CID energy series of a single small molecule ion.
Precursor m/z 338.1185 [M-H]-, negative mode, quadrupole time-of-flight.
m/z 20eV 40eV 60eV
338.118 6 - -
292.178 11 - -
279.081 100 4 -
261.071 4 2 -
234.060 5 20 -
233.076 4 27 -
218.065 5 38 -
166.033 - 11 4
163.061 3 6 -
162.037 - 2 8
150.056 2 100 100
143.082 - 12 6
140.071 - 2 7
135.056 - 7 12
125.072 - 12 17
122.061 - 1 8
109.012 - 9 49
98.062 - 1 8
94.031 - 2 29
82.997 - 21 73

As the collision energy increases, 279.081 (C13H15N2O3S-) gives way to 150.056 (C8H8NO2-) as the dominant ion.
Annotated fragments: 279.081 C13H15N2O3S-, 234.060 C12H12NO2S-, 233.076 C12H13N2OS-, 218.065 C12H12NOS-, 166.033 C8H8NOS-, 150.056 C8H8NO2-, 143.082 C6H11N2O2-, 135.056 C7H7N2O-. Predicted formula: C15H21N3O4S. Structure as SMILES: CC(=O)NC(CC(=O)N1CCCC(O)(C(N)=O)C1)c1cccs1.
